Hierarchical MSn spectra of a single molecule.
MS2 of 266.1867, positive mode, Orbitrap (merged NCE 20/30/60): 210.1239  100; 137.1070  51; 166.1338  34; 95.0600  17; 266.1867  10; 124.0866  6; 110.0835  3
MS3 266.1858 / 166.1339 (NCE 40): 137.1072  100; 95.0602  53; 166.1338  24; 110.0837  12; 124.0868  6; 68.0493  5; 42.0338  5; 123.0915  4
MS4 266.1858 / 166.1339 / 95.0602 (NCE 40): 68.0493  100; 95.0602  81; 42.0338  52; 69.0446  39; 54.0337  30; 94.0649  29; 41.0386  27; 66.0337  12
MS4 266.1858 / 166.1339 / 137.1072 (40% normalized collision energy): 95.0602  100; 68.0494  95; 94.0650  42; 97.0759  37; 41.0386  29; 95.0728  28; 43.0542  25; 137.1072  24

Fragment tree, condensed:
C14H24N3O2+, minus C5H8O2 gives C9H16N3+, minus C4H9N gives C5H7N2+
C14H24N3O2+, minus C5H8O2 gives C9H16N3+, minus CH3N gives C8H13N2+
Question: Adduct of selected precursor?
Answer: [M+H]+
Question: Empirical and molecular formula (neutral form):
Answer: C14H23N3O2
Question: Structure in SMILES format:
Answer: CC(C)c1n[nH]c2c1CN(C(=O)OC(C)(C)C)CC2
